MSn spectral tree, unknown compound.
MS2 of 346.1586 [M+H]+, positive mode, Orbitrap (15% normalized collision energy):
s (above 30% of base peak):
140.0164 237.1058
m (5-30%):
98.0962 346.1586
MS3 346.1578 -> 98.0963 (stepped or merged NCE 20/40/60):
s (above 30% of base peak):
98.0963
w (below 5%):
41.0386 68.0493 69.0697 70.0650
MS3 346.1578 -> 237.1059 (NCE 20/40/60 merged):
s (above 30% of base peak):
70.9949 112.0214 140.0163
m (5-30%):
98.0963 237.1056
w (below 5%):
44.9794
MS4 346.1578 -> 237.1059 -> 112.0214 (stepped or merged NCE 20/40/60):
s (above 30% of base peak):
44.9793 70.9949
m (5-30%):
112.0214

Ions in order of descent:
C18H24N3O2S+ -(C12H12N2O2S)-> C6H12N+
C18H24N3O2S+ -(C6H7NO)-> C12H17N2OS+ -(C7H11NO)-> C5H6NS+
formula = C18H23N3O2S
smiles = Cc1nc(C)c(C(=O)N2CCC(COc3ncccc3C)CC2)s1
